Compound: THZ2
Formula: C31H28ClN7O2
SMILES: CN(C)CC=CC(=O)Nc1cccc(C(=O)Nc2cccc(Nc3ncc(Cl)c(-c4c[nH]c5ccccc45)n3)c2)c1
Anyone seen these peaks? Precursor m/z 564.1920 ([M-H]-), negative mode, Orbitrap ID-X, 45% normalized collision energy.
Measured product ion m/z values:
453.1215 (100), 251.0926 (24), 360.0634 (2)
